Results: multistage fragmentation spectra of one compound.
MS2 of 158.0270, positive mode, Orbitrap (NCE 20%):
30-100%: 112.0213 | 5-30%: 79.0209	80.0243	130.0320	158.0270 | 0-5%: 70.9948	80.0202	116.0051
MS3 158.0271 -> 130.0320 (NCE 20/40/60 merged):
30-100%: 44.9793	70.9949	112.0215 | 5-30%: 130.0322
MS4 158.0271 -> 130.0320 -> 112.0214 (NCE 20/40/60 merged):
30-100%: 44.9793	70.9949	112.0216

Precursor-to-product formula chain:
C6H8NO2S+ -(CO)-> C5H8NOS+ -(H2O)-> C5H6NS+
1. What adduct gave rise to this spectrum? [M+H]+
2. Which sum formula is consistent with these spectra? C6H7NO2S
3. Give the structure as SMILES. Cc1nc(CC(=O)O)cs1
